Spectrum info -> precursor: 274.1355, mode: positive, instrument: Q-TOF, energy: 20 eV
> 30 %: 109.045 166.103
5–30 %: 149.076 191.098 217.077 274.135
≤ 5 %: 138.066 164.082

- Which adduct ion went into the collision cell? [M+H]+
- Top-ranked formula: C15H16FN3O
- SMILES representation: Cc1c[nH]nc1C(=O)N(Cc1ccccc1F)C1CC1
